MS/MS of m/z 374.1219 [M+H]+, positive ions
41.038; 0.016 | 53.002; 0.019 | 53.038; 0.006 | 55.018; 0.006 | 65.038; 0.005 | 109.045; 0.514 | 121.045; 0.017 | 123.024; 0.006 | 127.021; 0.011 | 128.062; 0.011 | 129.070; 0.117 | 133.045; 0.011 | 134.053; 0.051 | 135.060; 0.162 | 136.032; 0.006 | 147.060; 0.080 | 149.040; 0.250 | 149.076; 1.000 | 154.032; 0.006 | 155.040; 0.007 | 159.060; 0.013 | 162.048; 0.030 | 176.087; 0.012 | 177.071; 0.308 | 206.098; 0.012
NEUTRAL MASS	373.1148
FORMULA	C20H20FNO3S
FRAGMENTS	177.071 C11H10FO+, 149.076 C10H10F+, 149.040 C9H6FO+, 147.060 C10H8F+, 135.060 C9H8F+, 134.053 C9H7F+, 129.070 C10H9+, 109.045 C7H6F+
CLASS	Organoheterocyclic compounds / Thienopyridines
SMILES	CC(=O)Oc1cc2c(s1)CCN(C(C(=O)C1CC1)c1ccccc1F)C2
NAME	Prasugrel
INSTRUMENT	Orbitrap ID-X
COLLISION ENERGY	NCE 60%
